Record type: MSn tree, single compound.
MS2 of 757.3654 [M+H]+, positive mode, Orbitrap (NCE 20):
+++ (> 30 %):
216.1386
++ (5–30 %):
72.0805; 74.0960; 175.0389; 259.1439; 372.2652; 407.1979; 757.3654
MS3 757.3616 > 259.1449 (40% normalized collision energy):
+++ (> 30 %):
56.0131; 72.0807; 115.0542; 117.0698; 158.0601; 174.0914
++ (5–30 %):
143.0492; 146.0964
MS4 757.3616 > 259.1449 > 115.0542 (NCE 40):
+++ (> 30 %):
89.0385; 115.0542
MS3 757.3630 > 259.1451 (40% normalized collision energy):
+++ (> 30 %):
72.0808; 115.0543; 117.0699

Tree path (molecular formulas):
C42H53N4O7S+ -(C27H34N2O5S)-> C15H19N2O2+ -(C6H12N2O2)-> C9H7+
1. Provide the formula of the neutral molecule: C42H52N4O7S
2. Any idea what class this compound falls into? Organic acids and derivatives > Peptidomimetics > Hybrid peptides
3. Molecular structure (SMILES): c1(C(CC(=O)NC(Cc2ccc(CN3C(C)CCCC3C)cc2)C(=O)N(C)C(C)C)NS(=O)(=O)c2ccc3cc(OC)ccc3c2)ccc2c(c1)OCO2
